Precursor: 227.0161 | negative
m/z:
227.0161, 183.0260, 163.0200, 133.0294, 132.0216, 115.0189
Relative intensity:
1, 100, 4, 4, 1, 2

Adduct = [M-H]-
Formula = C10H6F2O4
Neutral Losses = CO2 (carbon dioxide) to 183.0260
Groups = carboxylic acid; benzene ring; furan
Smiles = O=C(O)c1cc2ccc(OC(F)F)cc2o1
Instrument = Orbitrap ID-X
Collision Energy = NCE 20
